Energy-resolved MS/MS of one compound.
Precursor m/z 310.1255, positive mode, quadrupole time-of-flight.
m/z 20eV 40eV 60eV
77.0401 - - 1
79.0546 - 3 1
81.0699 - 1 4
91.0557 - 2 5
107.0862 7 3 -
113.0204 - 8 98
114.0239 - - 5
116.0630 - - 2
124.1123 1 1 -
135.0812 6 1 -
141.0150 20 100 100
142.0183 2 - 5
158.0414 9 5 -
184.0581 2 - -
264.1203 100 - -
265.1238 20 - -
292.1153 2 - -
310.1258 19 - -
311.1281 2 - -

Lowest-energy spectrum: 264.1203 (C15H16F2NO+) on top. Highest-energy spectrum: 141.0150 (C7H3F2O+) on top.
1. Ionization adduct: [M+H]+
2. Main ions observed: 264.1203 C15H16F2NO+, 141.0150 C7H3F2O+, 113.0204 C6H3F2+
3. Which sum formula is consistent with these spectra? C16H17F2NO3
4. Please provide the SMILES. O=C(O)C1CC2CCCCC2N1C(=O)c1cc(F)ccc1F
